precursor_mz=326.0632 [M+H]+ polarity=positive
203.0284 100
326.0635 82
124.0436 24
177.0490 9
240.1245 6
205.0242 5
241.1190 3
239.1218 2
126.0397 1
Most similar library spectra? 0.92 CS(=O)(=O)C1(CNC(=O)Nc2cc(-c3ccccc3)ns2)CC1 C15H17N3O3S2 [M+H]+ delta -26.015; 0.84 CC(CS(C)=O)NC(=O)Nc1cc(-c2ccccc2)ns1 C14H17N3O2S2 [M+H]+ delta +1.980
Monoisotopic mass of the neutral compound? 325.0555
What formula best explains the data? C13H15N3O3S2
Formula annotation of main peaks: 203.0284 C10H7N2OS+; 177.0490 C9H9N2S+; 124.0436 C3H10NO2S+
Please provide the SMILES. CS(=O)(=O)CCNC(=O)Nc1cc(-c2ccccc2)ns1
Instrument: Bruker timsTOF Pro 2
Energy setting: 20 eV
CCS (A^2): 173.9
